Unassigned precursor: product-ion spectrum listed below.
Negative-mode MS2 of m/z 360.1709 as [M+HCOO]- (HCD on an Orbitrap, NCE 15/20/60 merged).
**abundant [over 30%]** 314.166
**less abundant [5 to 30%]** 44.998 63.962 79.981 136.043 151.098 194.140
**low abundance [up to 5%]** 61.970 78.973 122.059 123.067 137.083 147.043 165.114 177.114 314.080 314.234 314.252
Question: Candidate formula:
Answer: C13H25N5O2S
Question: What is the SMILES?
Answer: CCCCS(=O)(=O)NCCNc1cc(NCC)nc(C)n1
